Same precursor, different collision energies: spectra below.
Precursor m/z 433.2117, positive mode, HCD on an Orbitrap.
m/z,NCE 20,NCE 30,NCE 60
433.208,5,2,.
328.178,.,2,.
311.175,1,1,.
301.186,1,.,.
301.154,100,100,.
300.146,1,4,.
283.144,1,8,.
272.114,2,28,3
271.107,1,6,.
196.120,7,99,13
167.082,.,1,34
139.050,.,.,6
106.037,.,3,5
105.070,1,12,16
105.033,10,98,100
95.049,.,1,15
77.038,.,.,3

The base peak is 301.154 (C17H21N2O3+) when the collision energy is low and 105.033 (C7H5O+) when it is high.
adduct: [M+H]+
fragments: 301.154 C17H21N2O3+; 272.114 C15H16N2O3+; 196.120 C10H16N2O2+; 105.070 C8H9+; 105.033 C7H5O+
formula: C26H28N2O4
smiles: C(CC(=O)Nc1cc(OCC)c(NC(=O)c2ccccc2)cc1OCC)c1ccccc1
